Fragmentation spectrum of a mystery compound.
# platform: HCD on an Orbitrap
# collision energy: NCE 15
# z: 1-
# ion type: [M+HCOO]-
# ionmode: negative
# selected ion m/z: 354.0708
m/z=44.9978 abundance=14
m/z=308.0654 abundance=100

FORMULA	C15H20BrNO
GROUPS	amide, benzene ring, aryl bromide
SMILES	O=C(CCC1CCCCC1)Nc1cccc(Br)c1
